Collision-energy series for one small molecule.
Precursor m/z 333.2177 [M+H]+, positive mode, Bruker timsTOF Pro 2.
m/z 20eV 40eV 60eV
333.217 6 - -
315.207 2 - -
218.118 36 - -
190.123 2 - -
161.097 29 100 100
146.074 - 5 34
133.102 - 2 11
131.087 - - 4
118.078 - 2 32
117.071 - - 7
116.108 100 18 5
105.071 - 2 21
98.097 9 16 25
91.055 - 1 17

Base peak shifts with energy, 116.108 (C6H14NO+) first, then 161.097 (C11H13O+) at the top of the ramp.
FORMULA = C19H28N2O3
SMILES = N(CC(=O)N1CCCC(O)C1C)C(=O)c1ccc(C(C)(C)C)cc1
